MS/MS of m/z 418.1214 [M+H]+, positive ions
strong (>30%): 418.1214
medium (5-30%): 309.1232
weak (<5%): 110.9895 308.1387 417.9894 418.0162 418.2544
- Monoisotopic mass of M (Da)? 417.1147
- Formula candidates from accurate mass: C13H23ClF2N5O4P (-0.7 ppm), C23H19N3O3S (-1.4 ppm), C24H20NO4P (+2.7 ppm); 101 CHNOPSFCl formulas within 5 ppm
- Elemental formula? C23H19N3O3S
- Give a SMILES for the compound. COc1ccc(-c2c(NC(=O)c3cccs3)n(-c3ccccc3)nc(C)c2=O)cc1
- MS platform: Orbitrap ID-X
- Energy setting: NCE 20%
